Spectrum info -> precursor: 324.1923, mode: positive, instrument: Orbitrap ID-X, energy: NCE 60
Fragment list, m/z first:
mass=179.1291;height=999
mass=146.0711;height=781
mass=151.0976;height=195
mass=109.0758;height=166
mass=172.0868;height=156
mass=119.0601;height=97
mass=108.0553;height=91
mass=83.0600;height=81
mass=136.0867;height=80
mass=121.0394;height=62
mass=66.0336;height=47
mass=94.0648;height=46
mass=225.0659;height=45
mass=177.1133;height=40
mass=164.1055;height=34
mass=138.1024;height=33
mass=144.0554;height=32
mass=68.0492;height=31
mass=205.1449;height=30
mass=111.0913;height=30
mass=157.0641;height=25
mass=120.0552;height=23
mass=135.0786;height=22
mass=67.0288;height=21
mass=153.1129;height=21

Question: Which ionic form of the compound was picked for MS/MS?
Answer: [M+H]+
Question: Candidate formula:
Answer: C17H21N7
Question: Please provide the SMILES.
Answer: N1(c2cc(C#N)ccn2)CCN(c2nc(C)cc(NCC)n2)CC1
